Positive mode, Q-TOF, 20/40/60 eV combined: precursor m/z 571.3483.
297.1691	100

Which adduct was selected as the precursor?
[2M+Na]+
What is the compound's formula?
C15H22N4O
